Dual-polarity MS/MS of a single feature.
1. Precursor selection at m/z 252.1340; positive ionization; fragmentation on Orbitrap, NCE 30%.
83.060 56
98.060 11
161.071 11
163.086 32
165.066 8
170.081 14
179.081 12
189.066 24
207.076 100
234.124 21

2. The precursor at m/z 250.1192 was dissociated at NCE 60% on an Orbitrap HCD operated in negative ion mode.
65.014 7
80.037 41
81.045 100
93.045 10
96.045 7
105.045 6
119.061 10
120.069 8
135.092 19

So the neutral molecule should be 251.1267 from 252.1340 as [M+H]+; 251.1265 from 250.1192 as [M-H]-.
formula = C12H17N3O3
fragments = from the [M-H]- precursor, 135.092 C8H11N2-, 119.061 C7H7N2-, 93.045 C5H5N2-, 81.045 C4H5N2-, 80.037 C4H4N2-
smiles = CCN1C(=O)CCC(C(=O)O)C1c1nccn1C
